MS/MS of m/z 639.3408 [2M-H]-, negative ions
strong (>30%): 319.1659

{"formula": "C17H24N2O4", "instrument": "Bruker timsTOF Pro 2", "collision_energy": "20 eV", "ccs": "247.8"}
